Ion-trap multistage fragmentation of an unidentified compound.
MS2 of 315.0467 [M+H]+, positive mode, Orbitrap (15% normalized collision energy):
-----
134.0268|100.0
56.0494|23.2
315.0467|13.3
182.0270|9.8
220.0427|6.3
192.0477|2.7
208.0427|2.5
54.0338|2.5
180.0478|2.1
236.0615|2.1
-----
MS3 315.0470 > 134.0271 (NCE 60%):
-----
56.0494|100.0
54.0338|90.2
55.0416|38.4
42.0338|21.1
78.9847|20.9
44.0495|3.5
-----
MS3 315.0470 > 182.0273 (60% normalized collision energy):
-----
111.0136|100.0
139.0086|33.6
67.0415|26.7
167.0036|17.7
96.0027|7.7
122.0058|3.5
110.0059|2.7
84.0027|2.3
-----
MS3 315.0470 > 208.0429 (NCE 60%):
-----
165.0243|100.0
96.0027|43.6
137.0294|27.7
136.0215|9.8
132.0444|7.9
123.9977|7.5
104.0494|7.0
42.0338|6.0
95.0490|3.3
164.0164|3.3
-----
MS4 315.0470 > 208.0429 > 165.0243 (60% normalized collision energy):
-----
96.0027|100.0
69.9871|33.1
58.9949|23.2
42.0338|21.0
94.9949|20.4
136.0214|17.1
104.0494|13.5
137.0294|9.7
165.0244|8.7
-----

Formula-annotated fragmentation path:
C12H15N2O4S2+ -(C8H7NO2S)-> C4H8NO2S+
C12H15N2O4S2+ -(C4H7NO2S)-> C8H8NO2S+
C12H15N2O4S2+ -(C2H5NO2S)-> C10H10NO2S+ -(C2H3O)-> C8H7NOS+
formula: C12H14N2O4S2
smiles: COc1cccc2sc(OC3CN(S(C)(=O)=O)C3)nc12
